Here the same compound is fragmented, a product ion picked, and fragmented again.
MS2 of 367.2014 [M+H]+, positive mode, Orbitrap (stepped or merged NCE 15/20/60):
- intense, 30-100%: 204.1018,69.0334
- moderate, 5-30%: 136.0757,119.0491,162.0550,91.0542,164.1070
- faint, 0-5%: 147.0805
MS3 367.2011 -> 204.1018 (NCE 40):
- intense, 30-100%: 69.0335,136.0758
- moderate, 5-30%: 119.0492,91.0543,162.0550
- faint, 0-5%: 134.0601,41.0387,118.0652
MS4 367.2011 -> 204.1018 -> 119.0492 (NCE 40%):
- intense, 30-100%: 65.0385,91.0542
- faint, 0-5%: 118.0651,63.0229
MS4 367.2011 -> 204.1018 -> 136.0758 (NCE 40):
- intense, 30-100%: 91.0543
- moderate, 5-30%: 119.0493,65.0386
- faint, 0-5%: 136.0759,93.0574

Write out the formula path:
C22H27N2O3+ -(C10H13NO)-> C12H14NO2+ -(C4H7NO)-> C8H7O+
C22H27N2O3+ -(C10H13NO)-> C12H14NO2+ -(C4H4O)-> C8H10NO+
formula	C22H26N2O3
smiles	O1CCc2cc(CCNC(C)c3ccc4c(c3)OC(CC)C(=O)N4)ccc21
